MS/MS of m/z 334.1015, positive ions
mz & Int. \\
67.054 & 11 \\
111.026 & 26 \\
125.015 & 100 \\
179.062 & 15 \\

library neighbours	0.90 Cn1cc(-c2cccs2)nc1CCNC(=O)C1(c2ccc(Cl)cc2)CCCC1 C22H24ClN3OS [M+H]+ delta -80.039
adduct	[M+H]+
formula	C18H20ClNOS
fragments	179.062 C11H12Cl+; 125.015 C7H6Cl+; 111.026 C6H7S+; 67.054 C5H7+
diagnostic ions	125.015 = chlorobenzyl
smiles	C(Cc1ccsc1)NC(=O)C1(c2ccc(Cl)cc2)CCCC1
instrument	Orbitrap ID-X
collision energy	60% (normalized)
